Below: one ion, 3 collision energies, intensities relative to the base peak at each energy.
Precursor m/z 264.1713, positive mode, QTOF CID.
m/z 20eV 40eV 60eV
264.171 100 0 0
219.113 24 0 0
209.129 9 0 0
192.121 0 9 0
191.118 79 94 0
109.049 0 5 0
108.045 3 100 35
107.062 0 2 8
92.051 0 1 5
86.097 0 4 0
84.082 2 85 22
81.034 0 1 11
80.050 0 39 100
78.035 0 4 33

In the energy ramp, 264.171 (C14H22N3O2+) starts as the base peak and 80.050 (C5H6N+) ends as it.
What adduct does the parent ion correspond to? [M+H]+
Formula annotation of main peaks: 219.113 C12H15N2O2+; 191.118 C11H15N2O+; 108.045 C6H6NO+; 84.082 C5H10N+; 81.034 C5H5O+; 80.050 C5H6N+; 78.035 C5H4N+
Predicted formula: C14H21N3O2
Tentative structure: CCC(C)C(=O)NCc1ccc(C(=O)N(C)C)nc1
